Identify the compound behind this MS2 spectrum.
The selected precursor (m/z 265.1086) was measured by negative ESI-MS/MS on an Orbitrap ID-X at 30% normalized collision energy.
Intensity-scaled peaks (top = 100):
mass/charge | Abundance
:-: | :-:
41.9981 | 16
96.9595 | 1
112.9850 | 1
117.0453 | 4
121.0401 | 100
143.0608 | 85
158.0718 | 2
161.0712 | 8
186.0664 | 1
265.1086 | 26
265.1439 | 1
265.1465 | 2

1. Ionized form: [M-H]-
2. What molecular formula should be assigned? C15H14N4O
3. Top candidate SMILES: CC(NC(=O)c1cccnc1)c1nc2ccccc2[nH]1
